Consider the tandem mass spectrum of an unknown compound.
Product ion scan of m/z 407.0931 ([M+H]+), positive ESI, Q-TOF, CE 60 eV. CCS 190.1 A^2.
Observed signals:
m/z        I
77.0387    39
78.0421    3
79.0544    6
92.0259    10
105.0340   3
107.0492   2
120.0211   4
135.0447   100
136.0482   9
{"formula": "C20H20Cl2N2O3", "smiles": "COc1ccccc1C(=O)N1CCCN(C(=O)c2cc(Cl)cc(Cl)c2)CC1"}
